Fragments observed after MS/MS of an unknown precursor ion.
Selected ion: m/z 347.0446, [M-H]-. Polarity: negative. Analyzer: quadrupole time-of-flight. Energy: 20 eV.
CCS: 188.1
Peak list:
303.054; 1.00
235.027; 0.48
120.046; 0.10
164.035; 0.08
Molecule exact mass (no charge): 348.0513. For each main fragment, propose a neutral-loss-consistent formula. 303.054 C15H12ClN2O3-, 235.027 C11H8ClN2O2-, 164.035 C8H6NO3-, 120.046 C7H6NO-. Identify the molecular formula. C16H13ClN2O5. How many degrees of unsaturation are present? 11. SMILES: O=C(O)c1ccc(C(=O)NC2CCN(c3ccccc3Cl)C2=O)o1.
